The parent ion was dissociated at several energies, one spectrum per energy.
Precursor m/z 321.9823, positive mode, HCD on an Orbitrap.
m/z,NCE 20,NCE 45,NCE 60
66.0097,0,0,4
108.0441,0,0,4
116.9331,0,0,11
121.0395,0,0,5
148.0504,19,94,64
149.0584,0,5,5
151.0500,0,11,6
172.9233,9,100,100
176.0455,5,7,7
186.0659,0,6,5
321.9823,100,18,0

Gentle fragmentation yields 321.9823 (C12H9BrN3O3+) as the main ion, while stronger fragmentation makes 172.9233 (C5H2BrO2+) the main ion.
adduct	[M+H]+
fragments	172.9233 C5H2BrO2+; 148.0504 C7H6N3O+; 116.9331 C3H2Br+
formula	C12H8BrN3O3
smiles	O=C(Nc1ccc2[nH]c(=O)[nH]c2c1)c1ccc(Br)o1
